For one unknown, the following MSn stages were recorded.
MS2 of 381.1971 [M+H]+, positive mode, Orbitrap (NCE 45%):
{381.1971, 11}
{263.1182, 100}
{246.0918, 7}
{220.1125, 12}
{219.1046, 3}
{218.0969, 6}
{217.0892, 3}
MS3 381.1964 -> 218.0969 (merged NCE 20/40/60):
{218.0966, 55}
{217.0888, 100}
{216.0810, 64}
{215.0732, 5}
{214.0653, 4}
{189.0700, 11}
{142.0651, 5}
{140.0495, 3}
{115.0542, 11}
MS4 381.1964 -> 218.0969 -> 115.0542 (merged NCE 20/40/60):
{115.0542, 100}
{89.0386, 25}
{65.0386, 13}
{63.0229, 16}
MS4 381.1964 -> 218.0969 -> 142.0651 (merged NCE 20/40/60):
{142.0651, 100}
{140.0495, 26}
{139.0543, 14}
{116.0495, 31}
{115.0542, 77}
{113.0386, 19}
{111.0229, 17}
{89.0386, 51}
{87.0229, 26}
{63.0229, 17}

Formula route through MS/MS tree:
C26H25N2O+ -(C10H13NO)-> C16H12N+ -(C7H5N)-> C9H7+
C26H25N2O+ -(C10H13NO)-> C16H12N+ -(C6H4)-> C10H8N+
Formula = C26H24N2O
Class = Quinolines and derivatives / Phenylquinolines
Smiles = n1c(-c2ccccc2)c(C)c(C(=O)NC(CC)c2ccccc2)c2ccccc12
